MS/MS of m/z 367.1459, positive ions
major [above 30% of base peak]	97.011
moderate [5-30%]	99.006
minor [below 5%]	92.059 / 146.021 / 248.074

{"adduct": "[M+Na]+", "formula": "C19H24N2O2S", "name": "N-[3-methyl-1-(thiophen-2-yl)butyl]-2-(2-phenylacetamido)acetamide", "smiles": "c1ccc(CC(=O)NCC(=O)NC(CC(C)C)c2cccs2)cc1", "instrument": "Bruker timsTOF Pro 2", "collision_energy": "60 eV", "ccs": "181.7"}
